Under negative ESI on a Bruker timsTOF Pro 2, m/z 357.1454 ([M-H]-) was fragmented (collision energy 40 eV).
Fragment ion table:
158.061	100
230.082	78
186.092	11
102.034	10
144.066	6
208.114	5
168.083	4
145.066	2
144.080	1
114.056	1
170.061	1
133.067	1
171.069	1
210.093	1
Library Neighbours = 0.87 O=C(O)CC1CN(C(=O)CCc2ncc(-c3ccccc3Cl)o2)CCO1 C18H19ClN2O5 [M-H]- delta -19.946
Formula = C19H22N2O5
Smiles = Cc1nc(CCC(=O)N2CCOC(CC(=O)O)C2)oc1-c1ccccc1
